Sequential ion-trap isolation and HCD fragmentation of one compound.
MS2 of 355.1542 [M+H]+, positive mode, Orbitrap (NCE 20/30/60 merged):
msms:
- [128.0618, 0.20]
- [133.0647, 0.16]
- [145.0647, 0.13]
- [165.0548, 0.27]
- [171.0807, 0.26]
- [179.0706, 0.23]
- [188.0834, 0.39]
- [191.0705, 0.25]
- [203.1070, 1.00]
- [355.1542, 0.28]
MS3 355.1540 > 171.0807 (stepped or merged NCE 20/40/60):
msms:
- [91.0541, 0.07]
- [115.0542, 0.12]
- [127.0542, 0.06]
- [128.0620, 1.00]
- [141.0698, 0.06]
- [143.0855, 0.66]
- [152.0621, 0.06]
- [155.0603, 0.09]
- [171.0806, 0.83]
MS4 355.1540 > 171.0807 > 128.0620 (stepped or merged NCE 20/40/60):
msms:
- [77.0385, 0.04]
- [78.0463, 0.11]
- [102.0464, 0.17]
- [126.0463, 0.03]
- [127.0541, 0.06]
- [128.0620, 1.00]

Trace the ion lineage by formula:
C21H23O5+ -(C9H12O4)-> C12H11O+ -(C2H3O)-> C10H8+
- Neutral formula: C21H22O5
- Which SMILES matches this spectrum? CC=Cc1cc(OC)c2c(c1)C(C)C(c1cc(OC)c3c(c1)OCO3)O2
